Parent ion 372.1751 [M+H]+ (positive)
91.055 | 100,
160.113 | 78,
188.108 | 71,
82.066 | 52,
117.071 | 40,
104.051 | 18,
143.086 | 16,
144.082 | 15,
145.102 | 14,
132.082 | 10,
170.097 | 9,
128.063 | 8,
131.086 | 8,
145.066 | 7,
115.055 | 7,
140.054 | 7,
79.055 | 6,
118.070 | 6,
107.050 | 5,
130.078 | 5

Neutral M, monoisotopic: 371.1667. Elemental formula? C20H25N3O2S. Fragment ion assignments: 188.108 C12H14NO+; 160.113 C11H14N+; 91.055 C7H7+. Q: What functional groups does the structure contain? amide, lactam, benzene ring, thiazole. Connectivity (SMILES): CCC(NC(=O)C(c1ccccc1)N1CCCCC1=O)c1nc(C)cs1. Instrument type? Bruker timsTOF Pro 2. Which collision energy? 60 eV. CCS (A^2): 185.8.
